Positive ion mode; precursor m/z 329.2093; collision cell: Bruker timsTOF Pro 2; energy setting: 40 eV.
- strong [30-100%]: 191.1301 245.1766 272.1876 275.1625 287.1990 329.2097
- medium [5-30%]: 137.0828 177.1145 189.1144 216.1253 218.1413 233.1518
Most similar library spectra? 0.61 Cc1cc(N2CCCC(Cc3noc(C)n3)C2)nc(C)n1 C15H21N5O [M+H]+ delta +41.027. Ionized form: [M+H]+. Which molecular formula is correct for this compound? C17H24N6O. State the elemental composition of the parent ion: C17H25N6O+. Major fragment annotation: 287.1990 C15H23N6+, 275.1625 C13H19N6O+, 191.1301 C10H15N4+. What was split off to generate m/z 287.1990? C2H2O. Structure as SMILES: Cc1nc(CC2CCCN(c3cc(NCC4CC4)ncn3)C2)no1. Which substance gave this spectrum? N-(cyclopropylmethyl)-6-{3-[(5-methyl-1,2,4-oxadiazol-3-yl)methyl]piperidin-1-yl}pyrimidin-4-amine.
